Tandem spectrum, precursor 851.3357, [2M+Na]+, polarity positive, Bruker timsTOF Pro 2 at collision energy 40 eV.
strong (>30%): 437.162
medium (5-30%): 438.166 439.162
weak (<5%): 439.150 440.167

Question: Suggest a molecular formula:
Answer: C21H26N4O3S
Question: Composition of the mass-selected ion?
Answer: C42H52N8NaO6S2+
